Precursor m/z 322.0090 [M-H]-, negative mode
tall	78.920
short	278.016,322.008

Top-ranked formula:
C14H14BrNO3
Q: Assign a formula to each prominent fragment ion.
78.920 Br-
Putative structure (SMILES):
C(=O)(O)C1(C(=O)N2CCc3c(Br)cccc3C2)CC1
What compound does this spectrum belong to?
1-(5-bromo-1,2,3,4-tetrahydroisoquinoline-2-carbonyl)cyclopropane-1-carboxylic acid
MS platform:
Bruker timsTOF Pro 2
Energy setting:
20 eV
Collision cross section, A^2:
168.8
